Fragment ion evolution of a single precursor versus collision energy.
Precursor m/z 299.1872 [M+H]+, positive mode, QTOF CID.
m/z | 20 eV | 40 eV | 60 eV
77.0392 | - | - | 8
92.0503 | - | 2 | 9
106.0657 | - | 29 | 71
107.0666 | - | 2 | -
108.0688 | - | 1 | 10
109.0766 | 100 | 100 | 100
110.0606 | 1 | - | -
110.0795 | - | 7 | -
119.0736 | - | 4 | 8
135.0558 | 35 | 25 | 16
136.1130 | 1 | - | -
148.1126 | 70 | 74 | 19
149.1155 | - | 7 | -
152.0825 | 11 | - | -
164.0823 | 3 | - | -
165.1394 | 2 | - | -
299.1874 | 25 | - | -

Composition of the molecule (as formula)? C17H22N4O. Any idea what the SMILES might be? CCCNc1ccc(CNC(=O)Nc2ccncc2C)cc1. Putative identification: 1-(3-methylpyridin-4-yl)-3-{[4-(propylamino)phenyl]methyl}urea.
